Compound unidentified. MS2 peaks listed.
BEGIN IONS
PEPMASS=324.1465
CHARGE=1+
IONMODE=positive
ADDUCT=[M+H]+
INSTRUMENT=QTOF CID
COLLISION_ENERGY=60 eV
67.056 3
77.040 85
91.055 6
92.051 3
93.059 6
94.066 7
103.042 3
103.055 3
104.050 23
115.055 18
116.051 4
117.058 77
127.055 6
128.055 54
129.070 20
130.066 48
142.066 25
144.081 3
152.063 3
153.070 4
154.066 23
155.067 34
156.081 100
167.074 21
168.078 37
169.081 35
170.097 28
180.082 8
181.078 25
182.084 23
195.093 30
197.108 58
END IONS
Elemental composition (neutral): C17H17N5O2. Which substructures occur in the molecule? ester, methoxy, benzene ring, pyrazole. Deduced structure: COC(=O)c1ncn(Cc2nn(-c3ccccc3)c3c2CCC3)n1.
